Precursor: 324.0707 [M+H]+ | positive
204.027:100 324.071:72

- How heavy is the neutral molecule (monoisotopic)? 323.0630
- Assigned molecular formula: C13H8F3N5O2
- SMILES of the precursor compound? FC(F)(F)COc1ncccc1-c1nc(-c2cnccn2)no1
- MS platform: Bruker timsTOF Pro 2
- CE: 20 eV
- CCS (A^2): 159.1
